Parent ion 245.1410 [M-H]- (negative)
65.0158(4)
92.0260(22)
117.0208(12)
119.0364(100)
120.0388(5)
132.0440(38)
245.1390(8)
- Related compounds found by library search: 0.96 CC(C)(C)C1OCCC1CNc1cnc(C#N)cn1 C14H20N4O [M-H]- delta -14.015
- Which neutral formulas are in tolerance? C13H18N4O (+0.9 ppm), C10H19FN4O2 (-3.8 ppm), C8H18F4N4 (+6.2 ppm), C12H22O5 (+6.3 ppm), C12H23ClN2O (-6.6 ppm); 7 CHNOPSFCl formulas within 10 ppm
- Formula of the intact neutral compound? C13H18N4O
- Any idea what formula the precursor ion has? C13H17N4O-
- Assign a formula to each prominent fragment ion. 119.0364 C5H3N4-; 117.0208 C5HN4-; 92.0260 C4H2N3-
- functional_groups: nitrile
- Any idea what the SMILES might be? CC(C)C1OCCC1CNc1cnc(C#N)cn1
- MS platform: Bruker timsTOF Pro 2
- Which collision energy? 40 eV
- CCS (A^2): 161.0
